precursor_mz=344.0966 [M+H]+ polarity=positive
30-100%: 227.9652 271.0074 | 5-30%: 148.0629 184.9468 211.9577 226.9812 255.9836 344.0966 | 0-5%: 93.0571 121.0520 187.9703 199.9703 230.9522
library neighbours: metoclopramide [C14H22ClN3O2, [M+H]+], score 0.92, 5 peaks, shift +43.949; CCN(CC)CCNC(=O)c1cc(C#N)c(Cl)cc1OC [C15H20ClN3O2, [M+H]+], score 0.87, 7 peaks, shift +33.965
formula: C14H22BrN3O2
neutral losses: C4H11N (diethylamine) to 271.0074
rdbe: 5
class: Aminophenyl ethers
smiles: CCN(CC)CCNC(=O)c1cc(Br)c(N)cc1OC
name: bromopride
instrument: Orbitrap ID-X
collision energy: stepped or merged NCE 20/30/60
